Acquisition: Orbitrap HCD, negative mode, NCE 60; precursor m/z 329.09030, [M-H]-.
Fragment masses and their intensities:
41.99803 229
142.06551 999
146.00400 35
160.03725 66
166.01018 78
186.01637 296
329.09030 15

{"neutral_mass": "330.0980", "diagnostic_ions": "41.99803 = cyanate", "formula": "C18H13F3N2O", "smiles": "Cc1nc2ccccc2cc1C(=O)Nc1ccc(C(F)(F)F)cc1"}
